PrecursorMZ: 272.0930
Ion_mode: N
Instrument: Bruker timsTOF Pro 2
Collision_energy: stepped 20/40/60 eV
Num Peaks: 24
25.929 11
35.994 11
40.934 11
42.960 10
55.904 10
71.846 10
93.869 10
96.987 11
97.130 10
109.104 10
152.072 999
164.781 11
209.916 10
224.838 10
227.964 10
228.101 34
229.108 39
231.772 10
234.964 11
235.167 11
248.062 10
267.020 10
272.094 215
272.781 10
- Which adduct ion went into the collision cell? [M-H]-
- Neutral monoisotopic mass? 273.1001
- Formula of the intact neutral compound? C15H15NO4
- Fragment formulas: 228.101 C14H14NO2-, 152.072 C8H10NO2-
- Deduced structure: c1(N2C(=O)C3CCCCC3C2=O)cccc(C(=O)O)c1
- Library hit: 3-(1,3-dioxo-octahydro-1H-isoindol-2-yl)benzoic acid
